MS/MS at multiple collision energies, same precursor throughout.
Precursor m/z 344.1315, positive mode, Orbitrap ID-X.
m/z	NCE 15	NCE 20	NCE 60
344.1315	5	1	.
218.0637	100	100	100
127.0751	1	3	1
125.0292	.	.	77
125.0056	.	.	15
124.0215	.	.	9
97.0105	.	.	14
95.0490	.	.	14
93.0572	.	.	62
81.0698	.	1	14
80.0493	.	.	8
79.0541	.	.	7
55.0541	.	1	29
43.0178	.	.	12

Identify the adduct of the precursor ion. [M+H]+
Fragment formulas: 218.0637 C12H12NOS+; 125.0292 C6H7NS+; 125.0056 C6H5OS+; 95.0490 C6H7O+; 81.0698 C6H9+; 55.0541 C4H7+; 43.0178 C2H3O+
Which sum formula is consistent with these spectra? C19H21NO3S
Molecular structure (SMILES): CC1CC(C(=O)N=S(=O)(c2ccccc2)c2ccccc2)CCO1
